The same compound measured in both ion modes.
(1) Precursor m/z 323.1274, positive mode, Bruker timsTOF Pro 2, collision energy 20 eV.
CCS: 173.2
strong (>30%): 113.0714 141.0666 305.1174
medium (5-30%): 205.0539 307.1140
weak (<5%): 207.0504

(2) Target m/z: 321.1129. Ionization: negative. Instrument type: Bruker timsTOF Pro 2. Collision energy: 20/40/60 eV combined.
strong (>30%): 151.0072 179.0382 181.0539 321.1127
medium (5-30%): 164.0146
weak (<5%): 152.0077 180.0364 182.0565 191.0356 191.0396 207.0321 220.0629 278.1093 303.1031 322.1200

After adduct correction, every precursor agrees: 322.1201 from 323.1274 as [M+H]+, 322.1202 from 321.1129 as [M-H]-.
FORMULA: C15H19ClN4O2
FRAGMENTS: from the [M+H]+ precursor, 305.1174 C15H18ClN4O+, 205.0539 C11H10ClN2+, 141.0666 C6H9N2O2+, 113.0714 C5H9N2O+
SMILES: O=C(CN1CCCNC1=O)Nc1cc(Cl)ccc1NC1CC1
